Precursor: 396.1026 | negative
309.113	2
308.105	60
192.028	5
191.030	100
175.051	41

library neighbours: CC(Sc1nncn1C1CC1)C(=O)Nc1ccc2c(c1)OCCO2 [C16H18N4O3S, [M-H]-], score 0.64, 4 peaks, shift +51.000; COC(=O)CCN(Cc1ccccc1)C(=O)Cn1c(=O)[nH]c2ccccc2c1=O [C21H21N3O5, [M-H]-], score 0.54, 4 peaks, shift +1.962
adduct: [M-H]-
neutral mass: 397.1096
candidate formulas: C20H19N3O4S (+0.6 ppm), C9H19ClF3N7O5 (+2.6 ppm), C22H20ClNO4 (+4.5 ppm), C12H24ClN7O2S2 (-5.7 ppm); 162 CHNOPSFCl formulas within 10 ppm
formula: C20H19N3O4S
name: N-(2,3-dihydro-1,4-benzodioxin-6-yl)-2-[(3-methyl-4-oxo-3,4-dihydroquinazolin-2-yl)sulfanyl]propanamide
smiles: CC(Sc1nc2ccccc2c(=O)n1C)C(=O)Nc1ccc2c(c1)OCCO2
instrument: Bruker timsTOF Pro 2
collision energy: 20 eV
ccs: 204.3
